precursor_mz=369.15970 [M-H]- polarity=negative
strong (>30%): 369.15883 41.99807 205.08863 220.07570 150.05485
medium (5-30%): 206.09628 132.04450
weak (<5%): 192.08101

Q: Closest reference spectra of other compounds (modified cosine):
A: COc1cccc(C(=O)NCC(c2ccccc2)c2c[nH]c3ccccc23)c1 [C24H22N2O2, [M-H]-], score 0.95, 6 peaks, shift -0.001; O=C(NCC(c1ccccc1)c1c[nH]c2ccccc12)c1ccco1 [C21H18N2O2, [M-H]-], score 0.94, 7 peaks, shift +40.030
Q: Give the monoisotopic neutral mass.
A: 370.1681
Q: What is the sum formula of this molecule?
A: C24H22N2O2
Q: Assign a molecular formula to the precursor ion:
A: C24H21N2O2-
Q: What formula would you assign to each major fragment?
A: 220.07570 C15H10NO-, 206.09628 C15H12N-, 205.08863 C15H11N-, 150.05485 C8H8NO2-, 41.99807 CNO-
Q: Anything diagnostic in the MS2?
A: 41.99807 = cyanate
Q: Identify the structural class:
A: Organoheterocyclic compounds / Indoles and derivatives
Q: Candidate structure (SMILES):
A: c1cccc(C(CNC(=O)c2ccccc2OC)c2c[nH]c3ccccc23)c1
Q: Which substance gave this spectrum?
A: N-[2-(1H-indol-3-yl)-2-phenylethyl]-2-methoxybenzamide
Q: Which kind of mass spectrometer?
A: Orbitrap ID-X, MSn scans merged into one pseudo-MS2
Q: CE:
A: NCE 20/30/40/60 merged
